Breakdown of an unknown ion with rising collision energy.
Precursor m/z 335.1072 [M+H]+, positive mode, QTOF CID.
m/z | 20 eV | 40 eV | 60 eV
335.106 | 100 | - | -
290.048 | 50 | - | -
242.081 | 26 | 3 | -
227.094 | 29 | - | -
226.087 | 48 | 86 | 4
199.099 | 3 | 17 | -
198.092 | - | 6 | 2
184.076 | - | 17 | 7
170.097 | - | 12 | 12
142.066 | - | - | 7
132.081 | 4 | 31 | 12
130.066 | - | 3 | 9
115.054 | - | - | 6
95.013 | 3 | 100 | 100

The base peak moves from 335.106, C16H19N2O4S+, at the lowest energy to 95.013, C5H3O2+, at the highest.
{"formula": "C16H18N2O4S", "smiles": "CN(C)S(=O)(=O)c1ccc2c(c1)CCCN2C(=O)c1ccco1"}
